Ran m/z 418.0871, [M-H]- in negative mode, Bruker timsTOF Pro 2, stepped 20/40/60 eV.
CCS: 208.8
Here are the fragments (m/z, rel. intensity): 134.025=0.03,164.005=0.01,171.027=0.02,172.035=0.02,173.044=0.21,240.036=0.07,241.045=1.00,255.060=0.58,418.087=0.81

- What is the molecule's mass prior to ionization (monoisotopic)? 419.0940
- Can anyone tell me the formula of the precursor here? C22H16N3O4S-
- What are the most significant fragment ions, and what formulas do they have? 255.060 C14H11N2OS-, 241.045 C13H9N2OS-, 134.025 C7H4NO2-
- Seeing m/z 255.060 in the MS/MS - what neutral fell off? C8H5NO3
- Top-ranked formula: C22H17N3O4S
- Does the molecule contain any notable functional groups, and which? amide, benzene ring, thiophene, pyrimidine
- Resolved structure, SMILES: Cc1sc2ncn(CC(=O)Nc3ccc4c(c3)OCO4)c(=O)c2c1-c1ccccc1
